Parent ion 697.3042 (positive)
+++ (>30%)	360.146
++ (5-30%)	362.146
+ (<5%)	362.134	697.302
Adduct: [2M+Na]+
Formula: C15H23N5O2S
Fragments: 360.146 C15H23N5NaO2S+
Instrument: Bruker timsTOF Pro 2
Collision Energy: 20 eV
Ccs: 266.9
